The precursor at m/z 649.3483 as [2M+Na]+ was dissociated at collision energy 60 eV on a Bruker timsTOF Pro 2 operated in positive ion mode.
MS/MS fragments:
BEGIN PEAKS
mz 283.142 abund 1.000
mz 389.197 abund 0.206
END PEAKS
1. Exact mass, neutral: 313.1790
2. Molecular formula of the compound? C18H23N3O2
3. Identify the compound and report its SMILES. CN(C)c1ncccc1CNCc1cccc2c1OCCCO2
